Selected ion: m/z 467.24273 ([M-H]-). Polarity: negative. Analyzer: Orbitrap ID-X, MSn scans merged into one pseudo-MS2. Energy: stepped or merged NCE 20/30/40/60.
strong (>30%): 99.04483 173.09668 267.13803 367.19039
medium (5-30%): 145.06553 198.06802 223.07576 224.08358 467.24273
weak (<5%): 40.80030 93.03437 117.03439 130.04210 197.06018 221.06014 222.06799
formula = C28H36O6
fragments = 267.13803 C18H19O2-; 173.09668 C12H13O-; 99.04483 C5H7O2-
class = Benzenoids > Benzene and substituted derivatives > Diphenylmethanes
groups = carboxylic acid, benzene ring
smiles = CCC(C)(Oc1ccc(C2(c3ccc(OC(C)(CC)C(=O)O)cc3)CCCCC2)cc1)C(=O)O
name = clinofibrate
